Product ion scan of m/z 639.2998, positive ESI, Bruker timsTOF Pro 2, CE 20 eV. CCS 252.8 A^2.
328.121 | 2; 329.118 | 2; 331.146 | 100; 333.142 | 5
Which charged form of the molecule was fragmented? [2M+Na]+. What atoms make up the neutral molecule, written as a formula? C16H24N2O2S. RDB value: 6.
